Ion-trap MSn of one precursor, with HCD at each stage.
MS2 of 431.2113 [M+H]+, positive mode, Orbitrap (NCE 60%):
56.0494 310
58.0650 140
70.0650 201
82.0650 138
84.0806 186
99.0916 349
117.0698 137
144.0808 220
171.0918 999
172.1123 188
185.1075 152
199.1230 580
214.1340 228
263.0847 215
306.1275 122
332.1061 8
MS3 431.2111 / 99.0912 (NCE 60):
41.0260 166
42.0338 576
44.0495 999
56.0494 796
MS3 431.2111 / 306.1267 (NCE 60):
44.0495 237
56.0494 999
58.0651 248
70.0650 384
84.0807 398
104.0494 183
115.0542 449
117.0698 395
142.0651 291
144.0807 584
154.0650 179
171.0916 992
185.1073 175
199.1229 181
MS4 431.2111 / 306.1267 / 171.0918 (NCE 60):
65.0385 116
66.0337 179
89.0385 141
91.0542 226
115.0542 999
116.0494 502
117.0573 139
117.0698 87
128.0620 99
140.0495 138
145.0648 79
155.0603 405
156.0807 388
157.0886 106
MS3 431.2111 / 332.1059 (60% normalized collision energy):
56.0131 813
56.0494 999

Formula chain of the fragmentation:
C22H31N4O3S+, minus C17H20N2O3S gives C5H11N2+
C22H31N4O3S+, minus C7H11NO gives C15H20N3O2S+, minus C4H9NO2S gives C11H11N2+
C22H31N4O3S+, minus C6H13N gives C16H18N3O3S+
Question: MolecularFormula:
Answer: C22H30N4O3S
Question: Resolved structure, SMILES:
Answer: CC1=C(c2ccccc2)S(=O)(=O)N=C1N1CCCN(C(=O)NC2CCCCC2)CC1
Question: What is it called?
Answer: N-CYCLOHEXYL-4-(4-METHYL-1,1-DIOXIDO-5-PHENYL-3-ISOTHIAZOLYL)-1,4-DIAZEPANE-1-CARBOXAMIDE
